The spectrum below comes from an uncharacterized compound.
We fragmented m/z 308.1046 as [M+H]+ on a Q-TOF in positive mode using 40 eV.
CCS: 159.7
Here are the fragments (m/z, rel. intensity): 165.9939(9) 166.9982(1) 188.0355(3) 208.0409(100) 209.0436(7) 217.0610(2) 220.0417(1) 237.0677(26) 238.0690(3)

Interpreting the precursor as [M+H]+ gives M = 308.1046 - 1.0073, i.e. 307.0973 Da.
Taking C12H16F3N3OS from the 47 candidates at 10 ppm (+2.3 ppm error, RDBE 5).
Which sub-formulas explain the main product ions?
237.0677 C9H12F3N2S+, loss of C3H5NO
208.0409 C8H9F3NS+, loss of C4H8N2O
165.9939 C5H3F3NS+, loss of C7H14N2O
Structural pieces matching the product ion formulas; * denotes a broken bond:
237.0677 *N1CCCC(c2nc(C(F)(F)F)cs2)C1
165.9939 *C(*)c1nc(C(F)(F)F)cs1
All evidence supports C12H16F3N3OS with the connectivity C1C(c2nc(C(F)(F)F)cs2)CCCN1C(=O)C(C)N.
